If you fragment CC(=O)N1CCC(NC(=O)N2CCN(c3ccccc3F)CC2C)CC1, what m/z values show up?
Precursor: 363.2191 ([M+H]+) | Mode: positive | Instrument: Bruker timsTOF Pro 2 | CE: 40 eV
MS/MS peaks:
127.0875 | 36
138.0722 | 155
152.0874 | 514
165.0827 | 104
178.1032 | 87
193.1145 | 47
195.1297 | 1000
221.1092 | 276
